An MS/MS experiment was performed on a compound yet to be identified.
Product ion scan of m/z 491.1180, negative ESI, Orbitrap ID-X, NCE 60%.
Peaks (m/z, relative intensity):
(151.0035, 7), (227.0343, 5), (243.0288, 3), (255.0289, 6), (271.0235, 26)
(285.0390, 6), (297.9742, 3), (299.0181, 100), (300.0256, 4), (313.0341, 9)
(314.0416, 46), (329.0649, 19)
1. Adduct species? [M-H]-
2. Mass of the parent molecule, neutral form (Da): 492.1268
3. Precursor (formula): C23H23O12-
4. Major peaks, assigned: 329.0649 C17H13O7-; 314.0416 C16H10O7-; 271.0235 C14H7O6-
5. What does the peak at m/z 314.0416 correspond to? C16H10O7-
6. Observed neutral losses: C6H10O5 (an anhydrohexose) to 329.0649
7. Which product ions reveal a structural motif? 151.0035 = flavonoid A-ring RDA ion (1,3A-)
8. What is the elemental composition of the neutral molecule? C23H24O12
9. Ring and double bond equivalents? 12
10. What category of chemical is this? Phenylpropanoids and polyketides > Flavonoids > Flavonoid glycosides
11. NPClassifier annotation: Shikimates and Phenylpropanoids; Flavonoids; Flavones
12. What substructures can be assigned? phenol; alcohol; methoxy; glycoside; benzene ring
13. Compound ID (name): Tricin 5-glucoside
14. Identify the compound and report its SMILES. COc1cc(-c2cc(=O)c3c(OC4OC(CO)C(O)C(O)C4O)cc(O)cc3o2)cc(OC)c1O
